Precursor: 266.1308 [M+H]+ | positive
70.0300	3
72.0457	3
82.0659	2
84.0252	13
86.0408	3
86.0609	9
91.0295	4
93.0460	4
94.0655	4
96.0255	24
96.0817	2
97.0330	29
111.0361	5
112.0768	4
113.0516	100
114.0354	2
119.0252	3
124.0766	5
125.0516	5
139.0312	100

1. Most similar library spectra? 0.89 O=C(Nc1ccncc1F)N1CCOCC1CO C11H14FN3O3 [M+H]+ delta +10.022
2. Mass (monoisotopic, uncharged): 265.1227
3. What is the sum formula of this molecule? C13H16FN3O2
4. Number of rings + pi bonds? 7
5. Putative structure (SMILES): O=C(Nc1ccncc1F)N1CCOCC1C1CC1
6. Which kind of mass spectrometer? Bruker timsTOF Pro 2
7. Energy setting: 60 eV
8. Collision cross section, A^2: 162.7
